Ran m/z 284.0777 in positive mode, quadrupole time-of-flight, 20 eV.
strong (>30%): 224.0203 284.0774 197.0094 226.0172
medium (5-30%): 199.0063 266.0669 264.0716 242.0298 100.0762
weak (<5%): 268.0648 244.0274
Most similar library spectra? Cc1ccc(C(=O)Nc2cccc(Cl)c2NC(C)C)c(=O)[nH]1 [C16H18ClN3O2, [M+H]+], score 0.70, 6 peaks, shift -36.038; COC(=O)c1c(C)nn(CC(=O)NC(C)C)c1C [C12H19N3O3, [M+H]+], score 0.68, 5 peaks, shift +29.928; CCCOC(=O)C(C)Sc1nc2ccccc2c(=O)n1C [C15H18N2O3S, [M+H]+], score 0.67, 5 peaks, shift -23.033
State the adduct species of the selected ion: [M+H]+
Exact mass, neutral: 283.0699
Possible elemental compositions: C10H13ClF3N3O (+1.8 ppm), C11H14N3O4P (-6.2 ppm), C11H16F3NS2 (+9.9 ppm); 32 CHNOPSFCl formulas within 10 ppm
Q: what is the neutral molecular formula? C10H13ClF3N3O
Calculated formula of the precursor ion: C10H14ClF3N3O+
Which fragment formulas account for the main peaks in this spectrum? 264.0716 C10H13ClF2N3O+, 242.0298 C7H8ClF3N3O+, 224.0203 C7H6ClF3N3+, 197.0094 C6H5ClF3N2+, 100.0762 C5H10NO+
From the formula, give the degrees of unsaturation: 4
Which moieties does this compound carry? amide; pyrazole; trifluoromethyl; aryl chloride
Translate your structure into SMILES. C(F)(F)(F)c1nn(CC(=O)NCCC)c(C)c1Cl
